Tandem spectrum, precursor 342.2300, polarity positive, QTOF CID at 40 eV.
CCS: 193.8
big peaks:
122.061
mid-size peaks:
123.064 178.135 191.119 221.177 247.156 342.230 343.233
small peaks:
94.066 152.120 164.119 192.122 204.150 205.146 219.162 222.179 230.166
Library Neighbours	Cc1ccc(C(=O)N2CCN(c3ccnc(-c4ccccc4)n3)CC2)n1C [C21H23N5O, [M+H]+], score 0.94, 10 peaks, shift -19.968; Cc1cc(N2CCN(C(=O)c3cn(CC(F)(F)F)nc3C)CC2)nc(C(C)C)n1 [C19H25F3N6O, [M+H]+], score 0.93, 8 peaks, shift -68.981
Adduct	[M+H]+
Candidate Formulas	C19H27N5O (+3.4 ppm), C16H31N5OS (-6.5 ppm), C18H31NO5 (+7.3 ppm), C16H33F2NO2S (+8.0 ppm), C13H32FN5O2S (-9.8 ppm); 17 CHNOPSFCl formulas within 10 ppm
Formula	C19H27N5O
Precursor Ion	C19H28N5O+
Smiles	Cc1cc(N2CCN(C(=O)c3ccc(C)n3C)CC2)nc(C(C)C)n1
Name	4-[4-(1,5-dimethyl-1H-pyrrole-2-carbonyl)piperazin-1-yl]-6-methyl-2-(propan-2-yl)pyrimidine
